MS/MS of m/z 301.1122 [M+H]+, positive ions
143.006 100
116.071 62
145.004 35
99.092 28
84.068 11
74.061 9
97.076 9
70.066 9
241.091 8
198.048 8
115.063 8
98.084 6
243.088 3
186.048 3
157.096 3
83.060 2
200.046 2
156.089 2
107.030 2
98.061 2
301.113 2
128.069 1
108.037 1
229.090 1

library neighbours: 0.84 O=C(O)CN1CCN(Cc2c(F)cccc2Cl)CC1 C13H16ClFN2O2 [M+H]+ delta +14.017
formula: C14H18ClFN2O2
fragments: 143.006 C7H5ClF+; 116.071 C5H10NO2+; 99.092 C5H11N2+; 84.068 C4H8N2+; 74.061 C3H8NO+
rdbe: 6
smiles: OC(=O)CCN1CCN(Cc2c(F)cccc2Cl)CC1
instrument: Bruker timsTOF Pro 2
collision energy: 40 eV
ccs: 167.6
